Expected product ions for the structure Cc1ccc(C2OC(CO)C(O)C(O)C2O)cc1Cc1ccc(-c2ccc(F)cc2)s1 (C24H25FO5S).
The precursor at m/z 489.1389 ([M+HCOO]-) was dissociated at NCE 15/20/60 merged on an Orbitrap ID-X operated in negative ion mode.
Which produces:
m/z (Th),Rel. Int.,label
44.9978,1.00,
365.1011,0.10,C22H18FO2S-
443.1316,0.22,C24H24FO5S-
489.1369,0.46,
